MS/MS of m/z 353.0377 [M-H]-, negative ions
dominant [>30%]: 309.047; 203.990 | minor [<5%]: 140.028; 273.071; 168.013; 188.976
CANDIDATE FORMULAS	C15H13Cl2FN4O (-0.2 ppm), C8H21Cl2N4O3PS (+0.2 ppm), C15H15ClN2O4S (+2.5 ppm), C20H15ClO2S (-8.9 ppm), C11H17Cl2N4O3P (+9.7 ppm); 156 CHNOPSFCl formulas within 10 ppm
FORMULA	C15H15ClN2O4S
FRAGMENTS	309.047 C14H14ClN2O2S-, 273.071 C14H13N2O2S-, 203.990 C7H7ClNO2S-
SMILES	Clc1c(C)cc(S(=O)(=O)NCc2ncccc2C)cc1C(=O)O
INSTRUMENT	Bruker timsTOF Pro 2
COLLISION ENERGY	20/40/60 eV combined
CCS	233.6
